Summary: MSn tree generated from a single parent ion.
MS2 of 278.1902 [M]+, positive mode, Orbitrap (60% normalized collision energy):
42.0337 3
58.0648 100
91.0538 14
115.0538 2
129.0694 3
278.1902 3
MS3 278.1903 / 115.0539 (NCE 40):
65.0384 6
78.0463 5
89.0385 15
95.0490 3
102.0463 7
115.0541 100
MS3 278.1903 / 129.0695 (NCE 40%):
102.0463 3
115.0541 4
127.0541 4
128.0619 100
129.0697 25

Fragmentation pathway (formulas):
C20H24N+, minus C11H17N gives C9H7+
C20H24N+, minus C10H15N gives C10H9+
formula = C20H24N+
class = Diphenylmethanes
name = Diphemanil
smiles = C[N+]1(C)CCC(=C(c2ccccc2)c2ccccc2)CC1
